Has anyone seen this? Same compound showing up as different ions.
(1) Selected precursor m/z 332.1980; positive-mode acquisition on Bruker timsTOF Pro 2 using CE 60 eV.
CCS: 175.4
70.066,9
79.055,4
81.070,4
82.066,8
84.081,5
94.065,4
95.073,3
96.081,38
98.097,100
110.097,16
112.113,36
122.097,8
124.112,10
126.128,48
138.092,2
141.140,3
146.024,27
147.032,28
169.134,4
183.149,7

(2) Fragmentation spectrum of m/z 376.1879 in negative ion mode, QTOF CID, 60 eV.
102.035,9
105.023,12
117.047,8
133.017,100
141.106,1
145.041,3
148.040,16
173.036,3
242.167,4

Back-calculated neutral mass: 331.1907 from 332.1980 as [M+H]+, 331.1897 from 376.1879 as [M+HCOO]-.
Formula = C18H25N3O3
Fragments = from the [M+HCOO]- precursor, 242.167 C15H20N3-, 148.040 C8H6NO2-, 133.017 C7H3NO2-, 105.023 C6H3NO-, 102.035 C7H4N-
Smiles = COc1cc(C#N)ccc1OCC(=O)NCCC1CCN(C)CC1
